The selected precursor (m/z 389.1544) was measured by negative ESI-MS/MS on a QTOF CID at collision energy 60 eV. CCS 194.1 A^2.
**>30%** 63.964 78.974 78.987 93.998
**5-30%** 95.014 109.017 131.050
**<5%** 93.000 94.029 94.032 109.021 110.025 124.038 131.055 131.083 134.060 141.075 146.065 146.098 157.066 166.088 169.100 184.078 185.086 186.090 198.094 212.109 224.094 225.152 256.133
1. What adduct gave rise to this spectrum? [M-H]-
2. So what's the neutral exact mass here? 390.1613
3. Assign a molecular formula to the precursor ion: C20H25N2O4S-
4. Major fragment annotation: 134.060 C8H8NO-; 131.050 C9H7O-; 109.017 C5H3NO2-; 95.014 C5H3O2-; 93.998 CH4NO2S-; 78.987 CH3O2S-; 78.974 HNO2S-; 63.964 O2S-
5. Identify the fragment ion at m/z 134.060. C8H8NO-
6. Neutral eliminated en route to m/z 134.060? C12H17NO3S
7. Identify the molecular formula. C20H26N2O4S
8. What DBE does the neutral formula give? 9
9. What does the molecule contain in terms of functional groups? amide, sulfonamide, benzene ring, piperidine, furan
10. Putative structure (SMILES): Cc1ccc(C2C(C)CCCN2C(=O)c2ccc(CNS(C)(=O)=O)o2)cc1
11. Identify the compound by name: N-({5-[3-methyl-2-(4-methylphenyl)piperidine-1-carbonyl]furan-2-yl}methyl)methanesulfonamide
